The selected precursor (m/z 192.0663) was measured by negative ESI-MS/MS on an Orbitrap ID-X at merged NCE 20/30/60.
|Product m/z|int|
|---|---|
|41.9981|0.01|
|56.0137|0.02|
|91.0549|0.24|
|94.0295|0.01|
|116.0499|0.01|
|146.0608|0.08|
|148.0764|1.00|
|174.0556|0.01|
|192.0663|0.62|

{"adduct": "[M-H]-", "formula": "C10H11NO3", "smiles": "Cc1cccc(C(=O)NCC(=O)O)c1", "name": "3-Methylhippuric acid"}
